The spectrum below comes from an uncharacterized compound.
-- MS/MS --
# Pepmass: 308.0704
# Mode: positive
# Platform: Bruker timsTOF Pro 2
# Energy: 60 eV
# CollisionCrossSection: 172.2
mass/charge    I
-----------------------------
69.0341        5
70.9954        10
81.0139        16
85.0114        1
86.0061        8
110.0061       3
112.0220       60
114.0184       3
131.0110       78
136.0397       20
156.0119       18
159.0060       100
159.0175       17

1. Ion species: [M+H]+
2. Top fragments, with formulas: 156.0119 C6H6NO2S+, 136.0397 C7H6NO2+, 112.0220 C5H6NS+
3. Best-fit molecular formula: C13H13N3O4S
4. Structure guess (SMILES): CC(NC(=O)c1cc(C2CC2)on1)c1ncc(C(=O)O)s1
